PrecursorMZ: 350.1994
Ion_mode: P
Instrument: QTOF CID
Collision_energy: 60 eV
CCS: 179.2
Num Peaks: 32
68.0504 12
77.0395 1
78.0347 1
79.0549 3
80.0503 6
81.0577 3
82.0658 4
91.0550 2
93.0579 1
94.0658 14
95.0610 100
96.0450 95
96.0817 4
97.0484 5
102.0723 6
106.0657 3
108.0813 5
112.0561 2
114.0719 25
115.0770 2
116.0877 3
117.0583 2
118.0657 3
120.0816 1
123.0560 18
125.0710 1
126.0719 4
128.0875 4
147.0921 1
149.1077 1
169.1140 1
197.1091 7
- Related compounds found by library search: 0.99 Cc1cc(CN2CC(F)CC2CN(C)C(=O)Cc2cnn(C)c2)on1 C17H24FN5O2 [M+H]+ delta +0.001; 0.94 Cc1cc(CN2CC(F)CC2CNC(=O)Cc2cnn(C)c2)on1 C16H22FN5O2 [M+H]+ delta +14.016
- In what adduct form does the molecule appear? [M+H]+
- Which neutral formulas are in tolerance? C17H24FN5O2 (+2.1 ppm), C15H29FN3O3P (-2.7 ppm), C12H27N7O3S (+7.2 ppm), C15H32N3O2PS (-9.1 ppm); 30 CHNOPSFCl formulas within 10 ppm
- Formula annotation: C17H24FN5O2
- Label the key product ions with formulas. 197.1091 C10H14FN2O+; 114.0719 C6H9FN+; 102.0723 C5H9FN+; 96.0817 C6H10N+; 68.0504 C4H6N+
- Structure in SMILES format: Cc1cc(CN2CC(F)CC2CN(C)C(=O)Cc2cc(C)[nH]n2)on1
